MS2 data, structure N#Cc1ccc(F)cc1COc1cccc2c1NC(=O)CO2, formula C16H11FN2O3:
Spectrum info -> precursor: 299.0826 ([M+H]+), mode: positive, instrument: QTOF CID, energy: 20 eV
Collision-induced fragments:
134.041 440 C8H5FN+
137.047 64 C7H7NO2+
165.042 435 C8H7NO3+
165.045 109
241.077 36 C14H10FN2O+
257.074 38 C14H10FN2O2+
271.088 296 C15H12FN2O2+
299.083 999 C16H12FN2O3+
CCS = 158.2
